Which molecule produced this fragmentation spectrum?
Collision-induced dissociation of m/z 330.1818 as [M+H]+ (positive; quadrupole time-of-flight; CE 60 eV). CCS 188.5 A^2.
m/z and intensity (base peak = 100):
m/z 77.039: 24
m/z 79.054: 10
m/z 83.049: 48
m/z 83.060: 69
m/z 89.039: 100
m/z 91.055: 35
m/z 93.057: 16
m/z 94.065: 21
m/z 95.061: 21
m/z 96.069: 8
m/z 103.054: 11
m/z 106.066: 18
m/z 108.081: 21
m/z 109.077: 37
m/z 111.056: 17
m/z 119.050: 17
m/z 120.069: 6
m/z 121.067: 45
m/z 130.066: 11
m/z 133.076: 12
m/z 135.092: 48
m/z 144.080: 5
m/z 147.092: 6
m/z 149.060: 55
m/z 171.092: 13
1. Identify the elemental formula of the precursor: C18H24N3O3+
2. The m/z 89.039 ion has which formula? C7H5+
3. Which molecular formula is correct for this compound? C18H23N3O3
4. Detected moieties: amide; methoxy; benzene ring; imidazole
5. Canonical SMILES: COCc1cccc(C(=O)NC2CCOC(c3cncn3C)C2)c1
